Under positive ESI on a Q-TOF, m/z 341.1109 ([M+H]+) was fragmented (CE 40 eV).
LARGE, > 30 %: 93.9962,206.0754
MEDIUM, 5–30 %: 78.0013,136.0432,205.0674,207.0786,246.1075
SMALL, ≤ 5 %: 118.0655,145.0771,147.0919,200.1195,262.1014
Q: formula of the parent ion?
C14H21N4O2S2+
Major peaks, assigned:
206.0754 C10H12N3S+, 136.0432 C4H10NO2S+, 93.9962 CH4NO2S+
Fragment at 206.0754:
C10H12N3S+
State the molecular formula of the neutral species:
C14H20N4O2S2
Assigned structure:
n1nc(-c2ccc(C)cc2)n(C)c1SCCCS(=O)(=O)NC
Which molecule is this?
N-methyl-3-{[4-methyl-5-(4-methylphenyl)-4H-1,2,4-triazol-3-yl]sulfanyl}propane-1-sulfonamide
